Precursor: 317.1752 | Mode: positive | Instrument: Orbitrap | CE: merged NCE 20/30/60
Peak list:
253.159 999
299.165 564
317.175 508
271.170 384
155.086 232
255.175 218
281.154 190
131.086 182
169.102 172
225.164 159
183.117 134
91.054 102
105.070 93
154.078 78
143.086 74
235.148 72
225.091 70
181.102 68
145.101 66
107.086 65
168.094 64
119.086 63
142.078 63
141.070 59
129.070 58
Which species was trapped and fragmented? [M+H]+
Formula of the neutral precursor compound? C19H24O4
Major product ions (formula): 299.165 C19H23O3+; 281.154 C19H21O2+; 271.170 C18H23O2+; 255.175 C18H23O+; 253.159 C18H21O+; 169.102 C13H13+; 155.086 C12H11+; 131.086 C10H11+
What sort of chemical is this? Organic acids and derivatives > Carboxylic acids and derivatives > Dicarboxylic acids and derivatives
SMILES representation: C=CC1(C)C=C2C(=O)OC(=O)C3=C(CCCC3(C)C)C2(O)CC1
